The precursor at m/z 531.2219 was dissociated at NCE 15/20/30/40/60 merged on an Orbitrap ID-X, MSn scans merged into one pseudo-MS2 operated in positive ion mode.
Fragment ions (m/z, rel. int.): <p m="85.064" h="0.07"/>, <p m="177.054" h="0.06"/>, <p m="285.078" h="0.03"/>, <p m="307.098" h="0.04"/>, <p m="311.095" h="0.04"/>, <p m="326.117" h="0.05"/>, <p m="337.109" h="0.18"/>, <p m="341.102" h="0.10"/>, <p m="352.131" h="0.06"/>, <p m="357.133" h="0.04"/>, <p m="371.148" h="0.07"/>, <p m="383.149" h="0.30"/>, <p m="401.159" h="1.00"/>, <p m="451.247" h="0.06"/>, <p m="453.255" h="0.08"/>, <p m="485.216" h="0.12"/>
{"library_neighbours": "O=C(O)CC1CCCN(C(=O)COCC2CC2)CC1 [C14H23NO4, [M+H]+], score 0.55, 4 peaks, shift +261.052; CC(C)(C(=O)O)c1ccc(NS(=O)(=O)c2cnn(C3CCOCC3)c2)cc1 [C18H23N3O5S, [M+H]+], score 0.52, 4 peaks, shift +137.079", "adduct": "[M+H]+", "formula": "C28H34O10", "fragments": "485.216 C27H33O8+, 401.159 C22H25O7+, 383.149 C22H23O6+", "neutral_losses": "CH2O2 (formic acid (or H2O + CO)) to 485.216", "class": "Phenylpropanoids and polyketides / Tannins", "np_class": "Shikimates and Phenylpropanoids > Lignans > Dibenzocyclooctadienes lignans", "smiles": "COc1cc2c(c(OC)c1OC)-c1c3cc4c(c1OCC(C)C(C)(O)C(=O)OC2C(C)(O)C(C)C3)OCO4", "name": "Gomisin D"}
